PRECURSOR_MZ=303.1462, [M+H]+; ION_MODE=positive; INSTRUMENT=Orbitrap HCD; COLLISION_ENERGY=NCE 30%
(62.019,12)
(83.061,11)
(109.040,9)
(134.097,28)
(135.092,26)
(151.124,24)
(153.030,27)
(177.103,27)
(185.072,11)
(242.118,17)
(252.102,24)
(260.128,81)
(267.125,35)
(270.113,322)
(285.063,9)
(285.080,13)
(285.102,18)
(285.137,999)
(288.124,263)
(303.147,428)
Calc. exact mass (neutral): 302.1379
Based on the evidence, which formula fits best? C15H18N4O3
Fragment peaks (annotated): 288.124 C14H16N4O3+, 285.137 C15H17N4O2+, 270.113 C14H14N4O2+
Determine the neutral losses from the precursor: CH3 (a methyl radical) to 288.124; H2O (water) to 285.137
SMILES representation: Cc1c(NC(=O)c2c(C(=O)O)cnn2C)cccc1N(C)C
